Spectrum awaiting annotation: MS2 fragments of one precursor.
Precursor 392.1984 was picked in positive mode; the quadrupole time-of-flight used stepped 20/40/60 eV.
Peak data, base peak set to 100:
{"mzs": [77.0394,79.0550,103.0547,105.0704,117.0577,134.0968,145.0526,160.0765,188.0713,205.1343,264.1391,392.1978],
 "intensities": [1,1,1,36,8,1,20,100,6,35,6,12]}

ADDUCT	[M+H]+
FORMULA	C23H25N3O3
SMILES	c1cc2[nH]cc(CC(=O)NC3CCN(Cc4ccc(C)cc4)C3=O)c2cc1OC
